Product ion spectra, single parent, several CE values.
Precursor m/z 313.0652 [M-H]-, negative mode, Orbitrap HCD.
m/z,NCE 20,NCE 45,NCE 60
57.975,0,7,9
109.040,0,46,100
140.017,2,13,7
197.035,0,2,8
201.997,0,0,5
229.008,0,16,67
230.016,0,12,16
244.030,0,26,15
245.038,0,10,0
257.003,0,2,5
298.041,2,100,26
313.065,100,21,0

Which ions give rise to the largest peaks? 298.041 C15H10N2O3S-, 245.038 C12H9N2O2S-, 244.030 C12H8N2O2S-, 230.016 C11H6N2O2S-, 229.008 C11H5N2O2S-. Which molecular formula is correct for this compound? C16H14N2O3S. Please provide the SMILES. COc1ccc2oc(-c3csc(NC(=O)C4CC4)n3)cc2c1.
